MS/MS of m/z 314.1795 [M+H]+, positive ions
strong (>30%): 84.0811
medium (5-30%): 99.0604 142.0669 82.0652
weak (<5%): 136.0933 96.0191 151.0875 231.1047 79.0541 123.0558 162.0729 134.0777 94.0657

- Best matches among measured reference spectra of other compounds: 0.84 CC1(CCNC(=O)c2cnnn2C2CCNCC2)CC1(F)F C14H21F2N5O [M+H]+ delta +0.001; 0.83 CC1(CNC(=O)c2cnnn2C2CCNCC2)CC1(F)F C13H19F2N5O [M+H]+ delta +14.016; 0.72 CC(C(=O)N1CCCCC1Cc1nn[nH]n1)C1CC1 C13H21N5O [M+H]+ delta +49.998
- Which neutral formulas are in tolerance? C14H21F2N5O (+2.6 ppm), C14H29F2NS2 (+4.1 ppm), C11H25F2N5OS (-8.2 ppm); 20 CHNOPSFCl formulas within 10 ppm
- Which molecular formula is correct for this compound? C14H21F2N5O
- The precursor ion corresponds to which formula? C14H22F2N5O+
- Can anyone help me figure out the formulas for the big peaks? 142.0669 C7H9FNO+; 136.0933 C6H12F2N+; 99.0604 C6H8F+; 84.0811 C5H10N+; 82.0652 C5H8N+
- Substructure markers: 84.0811 = tetrahydropyridinium (piperidine type)
- Functional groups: amide; secondary amine; piperidine
- Structure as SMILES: CC1CC(F)(F)CCN1C(=O)c1cnnn1C1CCNCC1
- MS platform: Bruker timsTOF Pro 2
- Energy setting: 40 eV
